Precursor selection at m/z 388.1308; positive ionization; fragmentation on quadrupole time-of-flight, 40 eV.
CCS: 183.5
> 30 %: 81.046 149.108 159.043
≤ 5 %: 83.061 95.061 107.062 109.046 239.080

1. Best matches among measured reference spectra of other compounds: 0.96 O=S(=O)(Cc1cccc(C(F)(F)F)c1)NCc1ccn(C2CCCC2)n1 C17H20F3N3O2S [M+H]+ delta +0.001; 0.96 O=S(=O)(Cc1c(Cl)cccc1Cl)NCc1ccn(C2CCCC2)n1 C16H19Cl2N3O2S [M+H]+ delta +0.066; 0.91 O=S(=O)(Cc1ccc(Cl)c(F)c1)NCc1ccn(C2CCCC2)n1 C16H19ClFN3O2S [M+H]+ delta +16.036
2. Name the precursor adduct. [M+H]+
3. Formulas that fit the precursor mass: C17H20F3N3O2S (+1.8 ppm), C11H25N5O6S2 (-2.8 ppm), C22H18ClN5 (-4.0 ppm), C14H24F2NO7P (-6.0 ppm), C10H21F4N3O8 (-7.6 ppm); 129 CHNOPSFCl formulas within 10 ppm
4. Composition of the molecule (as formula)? C17H20F3N3O2S
5. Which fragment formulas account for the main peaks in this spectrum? 159.043 C8H6F3+; 83.061 C4H7N2+
6. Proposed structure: O=S(=O)(Cc1ccccc1C(F)(F)F)NCc1ccn(C2CCCC2)n1
